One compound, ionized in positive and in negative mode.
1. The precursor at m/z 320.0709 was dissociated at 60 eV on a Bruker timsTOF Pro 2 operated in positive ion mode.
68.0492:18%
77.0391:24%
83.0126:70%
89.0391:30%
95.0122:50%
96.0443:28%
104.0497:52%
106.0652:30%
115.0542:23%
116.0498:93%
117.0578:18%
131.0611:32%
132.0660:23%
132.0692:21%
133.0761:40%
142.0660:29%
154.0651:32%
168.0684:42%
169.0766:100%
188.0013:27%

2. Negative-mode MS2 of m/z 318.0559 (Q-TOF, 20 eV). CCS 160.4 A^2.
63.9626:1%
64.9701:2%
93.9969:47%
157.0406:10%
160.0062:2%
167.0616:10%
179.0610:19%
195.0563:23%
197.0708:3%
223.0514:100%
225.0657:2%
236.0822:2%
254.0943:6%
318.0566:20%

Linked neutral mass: 319.0636 from 320.0709 as [M+H]+; 319.0632 from 318.0559 as [M-H]-
Q: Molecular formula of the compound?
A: C14H13N3O4S
Q: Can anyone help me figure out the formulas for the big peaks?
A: from the [M+H]+ precursor, 188.0013 C6H6NO4S+, 133.0761 C8H9N2+, 131.0611 C8H7N2+, 116.0498 C8H6N+, 95.0122 C5H3O2+
Q: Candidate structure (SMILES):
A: CNS(=O)(=O)c1cc(C(=O)Nc2cccc3[nH]ccc23)co1
